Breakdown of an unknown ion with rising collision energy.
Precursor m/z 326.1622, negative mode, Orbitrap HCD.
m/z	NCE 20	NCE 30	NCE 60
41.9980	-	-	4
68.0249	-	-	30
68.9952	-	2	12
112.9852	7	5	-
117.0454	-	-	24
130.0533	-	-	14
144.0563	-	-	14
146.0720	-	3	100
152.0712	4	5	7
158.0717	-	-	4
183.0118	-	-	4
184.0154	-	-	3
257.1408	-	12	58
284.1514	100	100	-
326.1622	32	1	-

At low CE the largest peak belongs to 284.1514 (C15H18N5O-); by high CE, 146.0720 (C8H8N3-) is largest.
adduct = [M-H]-
fragments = 284.1514 C15H18N5O-; 257.1408 C14H17N4O-; 146.0720 C8H8N3-; 144.0563 C8H6N3-; 130.0533 C8H6N2-; 117.0454 C7H5N2-; 68.0249 C2H2N3-
formula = C17H21N5O2
smiles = CC(=O)N1CCCCC1C(=O)NCc1cccc(-n2cncn2)c1
